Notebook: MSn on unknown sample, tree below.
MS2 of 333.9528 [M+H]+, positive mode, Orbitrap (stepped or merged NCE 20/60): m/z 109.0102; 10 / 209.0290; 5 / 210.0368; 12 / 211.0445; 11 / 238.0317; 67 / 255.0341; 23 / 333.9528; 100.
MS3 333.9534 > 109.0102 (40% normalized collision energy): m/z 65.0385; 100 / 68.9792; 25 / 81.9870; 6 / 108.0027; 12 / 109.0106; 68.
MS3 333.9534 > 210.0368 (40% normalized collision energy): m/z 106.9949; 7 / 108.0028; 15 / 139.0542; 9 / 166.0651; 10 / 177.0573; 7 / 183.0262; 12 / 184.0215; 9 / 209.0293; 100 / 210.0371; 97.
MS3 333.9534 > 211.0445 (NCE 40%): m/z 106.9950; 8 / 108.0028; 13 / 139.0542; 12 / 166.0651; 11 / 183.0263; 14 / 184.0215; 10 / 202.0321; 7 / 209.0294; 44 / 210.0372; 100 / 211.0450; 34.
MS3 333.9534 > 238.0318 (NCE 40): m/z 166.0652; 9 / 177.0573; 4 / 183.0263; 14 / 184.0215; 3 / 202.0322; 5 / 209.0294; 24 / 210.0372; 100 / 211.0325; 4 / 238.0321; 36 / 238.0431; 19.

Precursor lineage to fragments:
C14H9BrNO2S+ -(CHBrO2)-> C13H8NS+
C14H9BrNO2S+ -(CBrO2)-> C13H9NS+
C14H9BrNO2S+ -(BrHO)-> C14H8NOS+
Composition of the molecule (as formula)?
C14H8BrNO2S
Which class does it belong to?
Benzothiazoles
Suggested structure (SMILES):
O=C(O)c1ccc2nc(-c3ccccc3Br)sc2c1
